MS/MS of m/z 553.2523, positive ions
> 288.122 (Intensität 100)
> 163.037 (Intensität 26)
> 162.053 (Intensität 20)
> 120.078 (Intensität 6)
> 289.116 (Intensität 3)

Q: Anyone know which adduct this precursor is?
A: [2M+Na]+
Q: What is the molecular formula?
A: C14H19NO4
Q: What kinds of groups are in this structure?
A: carboxylic acid; amide; furan
Q: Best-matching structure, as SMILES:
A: CCc1ccc(C(=O)NC2(C(=O)O)CCCCC2)o1
Q: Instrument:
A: Bruker timsTOF Pro 2
Q: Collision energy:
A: 40 eV
Q: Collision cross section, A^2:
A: 243.2
